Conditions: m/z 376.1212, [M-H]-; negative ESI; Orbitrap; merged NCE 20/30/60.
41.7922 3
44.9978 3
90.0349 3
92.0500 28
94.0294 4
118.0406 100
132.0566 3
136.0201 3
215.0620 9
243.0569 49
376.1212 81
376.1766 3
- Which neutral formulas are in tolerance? C20H16FN5O2 (-0.9 ppm), C17H17F2N5O3 (-3.9 ppm), C13H21F2N7S2 (+4.5 ppm); 51 CHNOPSFCl formulas within 5 ppm
- Elemental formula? C20H16FN5O2
- Write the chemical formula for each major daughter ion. 136.0201 C7H3FNO-; 118.0406 C6H4N3-; 94.0294 C5H4NO-
- Best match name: 2-(1H-1,2,3-benzotriazol-1-yl)-N-{[3-fluoro-4-(pyridin-3-yloxy)phenyl]methyl}acetamide
- Enter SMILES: O=C(Cn1nnc2ccccc21)NCc1ccc(Oc2cccnc2)c(F)c1
